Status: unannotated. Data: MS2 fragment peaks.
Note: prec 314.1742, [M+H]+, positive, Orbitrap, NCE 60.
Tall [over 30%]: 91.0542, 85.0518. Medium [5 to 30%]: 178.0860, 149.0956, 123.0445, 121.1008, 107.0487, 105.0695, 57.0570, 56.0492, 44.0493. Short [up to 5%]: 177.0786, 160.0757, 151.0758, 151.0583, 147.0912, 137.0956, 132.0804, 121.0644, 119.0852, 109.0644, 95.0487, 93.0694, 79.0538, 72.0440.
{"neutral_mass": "313.1678", "fragments": "149.0956 C10H13O+; 107.0487 C7H7O+; 91.0542 C7H7+; 85.0518 C4H7NO+; 44.0493 C2H6N+", "diagnostic_ions": "91.0542 = benzyl/tropylium", "formula": "C19H23NO3", "rdbe": "9", "smiles": "CC(C)c1ccc(OCC(=O)NCCOc2ccccc2)cc1"}
